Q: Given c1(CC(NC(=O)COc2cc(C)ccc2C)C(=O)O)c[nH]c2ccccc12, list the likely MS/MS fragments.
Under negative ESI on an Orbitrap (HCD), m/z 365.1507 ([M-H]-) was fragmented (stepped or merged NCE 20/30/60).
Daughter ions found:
{41.9980, 4%} = CNO-,
{72.0084, 4%} = C2H2NO2-,
{74.0240, 5%} = C2H4NO2-,
{114.0187, 40%} = C4H4NO3-,
{116.0496, 11%} = C8H6N-,
{120.0809, 5%} = C8H10N-,
{121.0649, 100%} = C8H9O-,
{134.0965, 5%} = C9H12N-,
{142.0651, 4%} = C10H8N-,
{157.0759, 6%} = C10H9N2-,
{178.0860, 9%} = C10H12NO2-,
{199.0861, 3%} = C12H11N2O-,
{203.0810, 13%} = C11H11N2O2-,
{236.0910, 17%} = C12H14NO4-,
{243.0756, 16%} = C13H11N2O3-,
{365.1482, 36%} = C21H21N2O4-
